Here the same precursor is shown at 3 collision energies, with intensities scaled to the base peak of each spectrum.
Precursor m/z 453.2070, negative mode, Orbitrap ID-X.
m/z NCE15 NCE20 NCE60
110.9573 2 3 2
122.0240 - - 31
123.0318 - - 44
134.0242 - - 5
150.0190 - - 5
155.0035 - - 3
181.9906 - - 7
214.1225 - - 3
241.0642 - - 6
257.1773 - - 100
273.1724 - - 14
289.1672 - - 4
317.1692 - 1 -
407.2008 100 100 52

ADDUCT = [M+HCOO]-
FORMULA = C21H32N2O4S
NAME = 4-butyl-N-[4-(morpholin-4-ylsulfonyl)phenyl]cyclohexanecarboxamide
SMILES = c1cc(S(=O)(=O)N2CCOCC2)ccc1NC(=O)C1CCC(CCCC)CC1
